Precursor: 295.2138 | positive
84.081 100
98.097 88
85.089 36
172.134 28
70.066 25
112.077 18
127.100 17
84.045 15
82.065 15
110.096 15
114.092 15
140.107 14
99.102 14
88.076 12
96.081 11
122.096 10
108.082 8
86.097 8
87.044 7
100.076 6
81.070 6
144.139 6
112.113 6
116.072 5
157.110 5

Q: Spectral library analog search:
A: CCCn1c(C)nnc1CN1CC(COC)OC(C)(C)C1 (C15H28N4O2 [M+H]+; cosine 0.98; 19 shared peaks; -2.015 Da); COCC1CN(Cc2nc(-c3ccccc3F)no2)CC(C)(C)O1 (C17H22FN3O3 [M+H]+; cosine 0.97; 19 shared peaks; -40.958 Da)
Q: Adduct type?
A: [M+H]+
Q: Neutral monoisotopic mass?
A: 294.2056
Q: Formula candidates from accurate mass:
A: C15H26N4O2 (+3.2 ppm), C10H27ClN8 (+6.1 ppm), C12H30N4O2S (-8.2 ppm), C8H23FN10O (+8.5 ppm); 10 CHNOPSFCl formulas within 10 ppm
Q: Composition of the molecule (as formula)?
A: C15H26N4O2
Q: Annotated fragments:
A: 172.134 C9H18NO2+, 112.077 C6H10NO+, 98.097 C6H12N+, 85.089 C5H11N+, 84.081 C5H10N+, 84.045 C4H6NO+, 82.065 C5H8N+, 70.066 C4H8N+
Q: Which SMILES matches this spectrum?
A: COCC1CN(Cc2nnc(C3CC3)n2C)CC(C)(C)O1
Q: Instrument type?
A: Bruker timsTOF Pro 2
Q: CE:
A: 60 eV
Q: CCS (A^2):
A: 172.3
